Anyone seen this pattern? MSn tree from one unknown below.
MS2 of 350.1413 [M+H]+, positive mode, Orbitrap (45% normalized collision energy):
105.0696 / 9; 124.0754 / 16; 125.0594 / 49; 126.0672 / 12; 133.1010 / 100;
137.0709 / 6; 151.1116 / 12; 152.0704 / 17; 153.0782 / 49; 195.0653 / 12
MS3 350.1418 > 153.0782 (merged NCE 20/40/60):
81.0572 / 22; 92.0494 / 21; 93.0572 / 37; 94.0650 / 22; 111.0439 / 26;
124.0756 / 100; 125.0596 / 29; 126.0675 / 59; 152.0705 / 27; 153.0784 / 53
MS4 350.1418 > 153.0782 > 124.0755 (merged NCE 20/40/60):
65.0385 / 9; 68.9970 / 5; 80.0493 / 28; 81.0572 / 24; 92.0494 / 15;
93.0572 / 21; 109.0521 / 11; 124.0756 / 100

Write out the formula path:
C18H24NO4S+ -(C10H13O2S)-> C8H11NO2+ -(CHO)-> C7H10NO+
Q: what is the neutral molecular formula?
C18H23NO4S
Name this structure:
N-(3,5-dimethoxyphenyl)-2,3,5,6-tetramethylbenzenesulfonamide
In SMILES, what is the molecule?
COc1cc(NS(=O)(=O)c2c(C)c(C)cc(C)c2C)cc(OC)c1
